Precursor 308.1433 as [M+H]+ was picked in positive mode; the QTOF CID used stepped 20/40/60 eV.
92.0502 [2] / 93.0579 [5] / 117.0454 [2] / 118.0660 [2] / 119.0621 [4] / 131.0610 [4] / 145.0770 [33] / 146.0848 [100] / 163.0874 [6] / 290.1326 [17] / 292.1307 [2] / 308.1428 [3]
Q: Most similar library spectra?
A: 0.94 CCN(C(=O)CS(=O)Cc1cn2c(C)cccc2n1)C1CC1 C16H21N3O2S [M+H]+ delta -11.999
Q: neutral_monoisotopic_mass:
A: 307.1354
Q: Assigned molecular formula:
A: C15H21N3O2S
Q: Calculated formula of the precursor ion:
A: C15H22N3O2S+
Q: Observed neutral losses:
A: H2O (water) to 290.1326
Q: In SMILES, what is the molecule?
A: C(c1cn2c(C)cccc2n1)S(=O)CC(=O)NC(C)(C)C
